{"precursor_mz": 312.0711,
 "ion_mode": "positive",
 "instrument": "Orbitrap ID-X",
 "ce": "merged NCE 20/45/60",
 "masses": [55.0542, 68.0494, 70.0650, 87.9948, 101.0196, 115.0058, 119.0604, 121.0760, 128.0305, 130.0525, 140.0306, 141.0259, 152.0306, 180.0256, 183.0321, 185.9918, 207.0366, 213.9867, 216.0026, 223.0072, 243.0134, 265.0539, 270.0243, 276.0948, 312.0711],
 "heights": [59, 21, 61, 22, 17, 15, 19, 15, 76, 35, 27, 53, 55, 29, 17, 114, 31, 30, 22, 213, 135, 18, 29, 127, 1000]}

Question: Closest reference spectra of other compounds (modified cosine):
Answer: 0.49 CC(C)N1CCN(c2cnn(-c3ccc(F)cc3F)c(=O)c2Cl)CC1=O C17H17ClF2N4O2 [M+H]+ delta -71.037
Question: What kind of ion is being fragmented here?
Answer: [M+H]+
Question: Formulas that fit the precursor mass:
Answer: C11H15F2NO5S (-0.2 ppm), C14H12ClF2N3O (+0.4 ppm), C15H10FN5S (-0.9 ppm), C10H13N7OS2 (+4.9 ppm); 28 CHNOPSFCl formulas within 5 ppm
Question: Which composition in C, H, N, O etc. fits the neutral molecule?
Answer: C14H12ClF2N3O
Question: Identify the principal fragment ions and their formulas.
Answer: 276.0948 C14H12F2N3O+; 243.0134 C10H6ClF2N2O+; 223.0072 C10H5ClFN2O+; 70.0650 C4H8N+; 55.0542 C4H7+
Question: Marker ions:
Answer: 70.0650 = pyrrolinium (proline/pyrrolidine immonium)
Question: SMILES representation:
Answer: O=c1c(Cl)c(N2CCCC2)cnn1-c1ccc(F)cc1F
